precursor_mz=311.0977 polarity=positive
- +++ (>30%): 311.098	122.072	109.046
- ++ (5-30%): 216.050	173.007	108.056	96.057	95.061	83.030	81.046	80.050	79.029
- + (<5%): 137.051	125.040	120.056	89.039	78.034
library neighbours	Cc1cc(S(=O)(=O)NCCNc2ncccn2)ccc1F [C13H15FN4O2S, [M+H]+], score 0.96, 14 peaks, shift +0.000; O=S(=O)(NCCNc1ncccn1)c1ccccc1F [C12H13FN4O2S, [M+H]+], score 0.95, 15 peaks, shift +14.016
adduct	[M+H]+
neutral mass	310.0900
formula	C13H15FN4O2S
fragments	122.072 C6H8N3+; 109.046 C7H6F+; 79.029 C4H3N2+
rdbe	8
groups	sulfonamide; benzene ring; pyrimidine; aryl fluoride
smiles	Cc1ccc(F)c(S(=O)(=O)NCCNc2ncccn2)c1
name	2-fluoro-5-methyl-N-{2-[(pyrimidin-2-yl)amino]ethyl}benzene-1-sulfonamide
instrument	Bruker timsTOF Pro 2
collision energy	stepped 20/40/60 eV
ccs	164.8
